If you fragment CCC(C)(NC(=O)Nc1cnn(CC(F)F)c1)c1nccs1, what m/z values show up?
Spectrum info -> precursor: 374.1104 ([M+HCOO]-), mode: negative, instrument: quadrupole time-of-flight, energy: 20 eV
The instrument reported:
83.991 57 C3H2NS-
146.053 131 C5H6F2N3-
146.057 66
181.044 259 C8H9N2OS-
243.106 183 C10H13F2N4O-
328.105 999 C13H16F2N5OS-
329.118 41
CCS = 186.7
